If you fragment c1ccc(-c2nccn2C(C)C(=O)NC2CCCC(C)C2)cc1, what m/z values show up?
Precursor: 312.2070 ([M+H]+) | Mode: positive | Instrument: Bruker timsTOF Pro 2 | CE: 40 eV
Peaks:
Ion m/z	Rel. Int.
97.1015	0.11
140.1443	0.15
145.0767	1.00
312.2078	0.03
